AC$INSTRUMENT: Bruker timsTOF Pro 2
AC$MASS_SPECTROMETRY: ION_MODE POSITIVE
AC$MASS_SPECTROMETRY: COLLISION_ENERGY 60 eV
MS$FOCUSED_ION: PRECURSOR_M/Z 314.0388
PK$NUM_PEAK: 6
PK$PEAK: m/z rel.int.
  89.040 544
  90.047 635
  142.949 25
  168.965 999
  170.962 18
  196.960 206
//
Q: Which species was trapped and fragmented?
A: [M+H]+
Q: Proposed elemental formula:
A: C13H16BrNO3
Q: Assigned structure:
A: C(CNC(=O)c1ccc(Br)cc1C)C(=O)OCC
Q: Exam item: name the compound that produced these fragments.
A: ethyl 3-[(4-bromo-2-methylphenyl)formamido]propanoate
